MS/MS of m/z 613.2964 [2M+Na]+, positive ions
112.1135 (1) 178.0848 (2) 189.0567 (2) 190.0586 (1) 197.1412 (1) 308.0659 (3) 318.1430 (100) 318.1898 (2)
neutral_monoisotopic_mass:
295.1532
Formula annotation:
C14H21N3O4
Top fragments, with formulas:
318.1430 C14H21N3NaO4+
Assigned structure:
Cc1noc(C2C(C)OCCN2C(=O)COCC2CC2)n1
Instrument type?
Bruker timsTOF Pro 2
Collision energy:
60 eV
Collision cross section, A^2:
241.8
